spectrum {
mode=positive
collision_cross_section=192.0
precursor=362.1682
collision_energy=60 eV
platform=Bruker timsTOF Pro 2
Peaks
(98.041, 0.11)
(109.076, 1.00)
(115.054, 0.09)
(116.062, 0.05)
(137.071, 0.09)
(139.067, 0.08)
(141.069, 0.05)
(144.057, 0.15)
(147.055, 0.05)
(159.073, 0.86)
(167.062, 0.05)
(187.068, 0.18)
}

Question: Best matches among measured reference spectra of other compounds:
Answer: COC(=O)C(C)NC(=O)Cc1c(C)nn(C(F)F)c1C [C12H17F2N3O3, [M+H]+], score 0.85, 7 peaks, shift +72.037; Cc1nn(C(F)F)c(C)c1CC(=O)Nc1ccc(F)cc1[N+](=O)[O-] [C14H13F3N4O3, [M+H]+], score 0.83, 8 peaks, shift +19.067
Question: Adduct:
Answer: [M+H]+
Question: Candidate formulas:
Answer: C19H21F2N3O2 (+2.0 ppm), C14H27F3NO4P (-5.7 ppm), C21H28ClNS (-6.0 ppm), C17H29ClNO3P (+9.9 ppm); 66 CHNOPSFCl formulas within 10 ppm
Question: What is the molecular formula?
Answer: C19H21F2N3O2
Question: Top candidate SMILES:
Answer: Cc1nn(C(F)F)c(C)c1CC(=O)N1CC=C(c2ccc(O)cc2)CC1
